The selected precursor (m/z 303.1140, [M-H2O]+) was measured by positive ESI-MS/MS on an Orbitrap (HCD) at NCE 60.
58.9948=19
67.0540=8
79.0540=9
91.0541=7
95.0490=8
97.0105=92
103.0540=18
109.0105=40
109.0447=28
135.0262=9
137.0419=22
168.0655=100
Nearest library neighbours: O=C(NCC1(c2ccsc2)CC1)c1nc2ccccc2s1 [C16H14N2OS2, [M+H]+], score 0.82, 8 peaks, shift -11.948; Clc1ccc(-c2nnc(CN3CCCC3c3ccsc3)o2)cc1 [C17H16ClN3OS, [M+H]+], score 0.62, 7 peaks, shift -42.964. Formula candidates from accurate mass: C9H19F4N5OS (+1.5 ppm), C14H19N5O2S (-2.6 ppm), C14H25ClNO3P (-2.9 ppm), C22H15N3 (-4.6 ppm), C10H21F2NO8 (+5.0 ppm); 24 CHNOPSFCl formulas within 5 ppm. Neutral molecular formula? C14H19N5O2S.
